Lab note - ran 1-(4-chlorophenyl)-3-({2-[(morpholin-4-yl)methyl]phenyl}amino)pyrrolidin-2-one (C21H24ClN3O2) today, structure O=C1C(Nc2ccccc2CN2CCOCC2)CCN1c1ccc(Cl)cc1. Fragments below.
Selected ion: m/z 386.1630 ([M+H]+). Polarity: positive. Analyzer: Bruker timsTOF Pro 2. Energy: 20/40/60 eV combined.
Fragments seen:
91.0550	3
115.0550	4
117.0597	12
130.0659	3
131.0735	2
132.0816	29
140.0270	5
144.0818	19
154.0426	3
192.0220	6
271.1006	3
299.0956	100
386.1643	9
CCS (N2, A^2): 190.3
